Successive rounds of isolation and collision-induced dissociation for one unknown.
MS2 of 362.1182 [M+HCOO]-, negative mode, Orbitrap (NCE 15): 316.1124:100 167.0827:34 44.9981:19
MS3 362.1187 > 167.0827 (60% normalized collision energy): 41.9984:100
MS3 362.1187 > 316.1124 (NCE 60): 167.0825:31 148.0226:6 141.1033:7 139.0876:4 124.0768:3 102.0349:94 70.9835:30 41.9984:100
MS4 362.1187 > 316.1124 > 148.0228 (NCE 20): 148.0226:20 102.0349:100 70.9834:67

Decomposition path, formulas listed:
C17H20N3O4S- -(C9H9NO2S)-> C8H11N2O2-
C17H20N3O4S- -(CH2O2)-> C16H18N3O2S- -(C8H12N2O2)-> C8H6NS-
FORMULA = C16H19N3O2S
SMILES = NC(=O)C1CCCCC1NC(=O)Cc1nsc2ccccc12
